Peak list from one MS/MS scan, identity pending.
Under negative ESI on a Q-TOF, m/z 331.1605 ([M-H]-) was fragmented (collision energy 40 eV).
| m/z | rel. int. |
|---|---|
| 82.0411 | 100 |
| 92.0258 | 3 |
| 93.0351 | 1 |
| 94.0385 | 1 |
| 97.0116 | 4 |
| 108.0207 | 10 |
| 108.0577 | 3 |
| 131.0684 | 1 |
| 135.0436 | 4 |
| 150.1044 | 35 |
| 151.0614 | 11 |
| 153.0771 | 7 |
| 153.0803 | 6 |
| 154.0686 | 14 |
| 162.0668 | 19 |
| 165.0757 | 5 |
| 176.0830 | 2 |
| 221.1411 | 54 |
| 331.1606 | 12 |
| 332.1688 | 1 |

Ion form [M-H]-; neutral M computed as 331.1605 + 1.0073 = 332.1678.
Taking C17H24N4OS from the 35 candidates at 10 ppm (+2.1 ppm error, RDBE 8).
Peak-by-peak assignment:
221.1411 C11H17N4O-, loss of C6H6S
162.0668 C8H8N3O-, loss of C9H15NS
154.0686 C8H12NS-, loss of C9H11N3O
151.0614 C6H7N4O-, loss of C11H16S
150.1044 C8H12N3-, loss of C9H11NOS
108.0207 C4H2N3O-, loss of C13H21NS
82.0411 C3H4N3-, loss of C14H19NOS
The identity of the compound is Cc1ccsc1CN(C)CC(=O)Nc1ccnn1C1CCCC1, formula C17H24N4OS.
